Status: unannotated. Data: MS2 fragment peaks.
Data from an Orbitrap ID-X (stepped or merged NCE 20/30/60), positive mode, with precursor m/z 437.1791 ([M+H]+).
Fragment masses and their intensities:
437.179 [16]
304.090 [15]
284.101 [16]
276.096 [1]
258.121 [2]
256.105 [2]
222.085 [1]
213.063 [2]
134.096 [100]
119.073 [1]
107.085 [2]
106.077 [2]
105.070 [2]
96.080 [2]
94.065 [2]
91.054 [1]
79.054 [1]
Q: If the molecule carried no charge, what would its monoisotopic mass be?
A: 436.1722
Q: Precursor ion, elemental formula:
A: C21H24F3N4O3+
Q: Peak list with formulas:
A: 304.090 C12H13F3N3O3+, 284.101 C13H13F3N3O+, 134.096 C9H12N+
Q: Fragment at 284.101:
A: C13H13F3N3O+
Q: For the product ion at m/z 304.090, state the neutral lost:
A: C9H11N
Q: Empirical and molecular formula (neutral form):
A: C21H23F3N4O3
Q: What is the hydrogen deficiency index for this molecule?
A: 11
Q: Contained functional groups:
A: amide; lactam; benzene ring; piperidine; trifluoromethyl
Q: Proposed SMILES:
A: C1(C(=O)N2CCC(c3nnc(C(F)(F)F)o3)CC2)CC(=O)N(c2ccc(C)c(C)c2)C1
